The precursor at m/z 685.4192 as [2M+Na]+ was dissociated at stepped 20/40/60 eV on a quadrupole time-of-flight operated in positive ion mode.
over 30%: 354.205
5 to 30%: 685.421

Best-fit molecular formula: C20H29NO3
double_bond_equivalents: 7
